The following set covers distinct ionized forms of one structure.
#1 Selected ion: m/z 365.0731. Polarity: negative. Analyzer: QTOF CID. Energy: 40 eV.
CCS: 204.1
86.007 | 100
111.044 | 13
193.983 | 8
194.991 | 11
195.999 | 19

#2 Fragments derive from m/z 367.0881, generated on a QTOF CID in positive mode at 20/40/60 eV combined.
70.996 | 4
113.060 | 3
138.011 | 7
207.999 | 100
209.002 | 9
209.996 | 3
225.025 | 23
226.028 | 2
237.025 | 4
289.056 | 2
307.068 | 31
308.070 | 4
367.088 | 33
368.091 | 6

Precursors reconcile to 366.0804 from 365.0731 as [M-H]-; 366.0808 from 367.0881 as [M+H]+.
FORMULA: C17H19ClN2O3S
FRAGMENTS: from the [M+H]+ precursor, 307.068 C15H16ClN2OS+, 237.025 C11H10ClN2S+, 225.025 C10H10ClN2S+, 207.999 C10H7ClNS+
SMILES: O=C(O)CC1(NCc2csc(-c3ccc(Cl)cc3)n2)CCOCC1
NAME: 2-[4-({[2-(4-chlorophenyl)-1,3-thiazol-4-yl]methyl}amino)oxan-4-yl]acetic acid
